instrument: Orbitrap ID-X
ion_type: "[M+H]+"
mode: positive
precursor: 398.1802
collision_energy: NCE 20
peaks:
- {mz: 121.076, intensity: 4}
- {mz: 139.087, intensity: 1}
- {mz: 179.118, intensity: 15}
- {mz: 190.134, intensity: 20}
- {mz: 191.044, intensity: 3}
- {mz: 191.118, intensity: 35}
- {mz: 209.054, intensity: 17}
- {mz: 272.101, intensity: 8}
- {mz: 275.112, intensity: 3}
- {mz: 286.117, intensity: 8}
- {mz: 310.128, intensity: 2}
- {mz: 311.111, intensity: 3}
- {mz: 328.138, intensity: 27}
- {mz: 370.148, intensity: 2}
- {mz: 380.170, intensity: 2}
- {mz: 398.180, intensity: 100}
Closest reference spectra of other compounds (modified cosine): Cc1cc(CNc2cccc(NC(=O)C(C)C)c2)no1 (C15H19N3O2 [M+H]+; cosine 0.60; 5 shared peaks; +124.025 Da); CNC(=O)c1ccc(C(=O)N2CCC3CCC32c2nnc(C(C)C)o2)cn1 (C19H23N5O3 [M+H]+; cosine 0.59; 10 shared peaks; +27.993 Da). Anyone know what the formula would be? C18H22F3N5O2. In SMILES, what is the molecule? CC(C)c1nnc(C23CCC2CCN3C(=O)c2ccn(CCC(F)(F)F)n2)o1.
